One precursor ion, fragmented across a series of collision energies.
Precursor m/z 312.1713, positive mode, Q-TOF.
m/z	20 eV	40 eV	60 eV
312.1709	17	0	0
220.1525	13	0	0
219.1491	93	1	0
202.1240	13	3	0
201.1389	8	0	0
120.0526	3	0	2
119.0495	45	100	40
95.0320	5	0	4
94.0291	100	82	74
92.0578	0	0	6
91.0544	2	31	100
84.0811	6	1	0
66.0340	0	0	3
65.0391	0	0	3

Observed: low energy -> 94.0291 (C5H4NO+) base peak; high energy -> 91.0544 (C7H7+) base peak.
Adduct:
[M+H]+
Which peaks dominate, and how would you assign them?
219.1491 C13H19N2O+, 202.1240 C13H16NO+, 119.0495 C8H7O+, 94.0291 C5H4NO+, 91.0544 C7H7+
Candidate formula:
C18H21N3O2
SMILES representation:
Cc1ccc(C(=O)N2CCC(NC(=O)c3cc[nH]c3)CC2)cc1
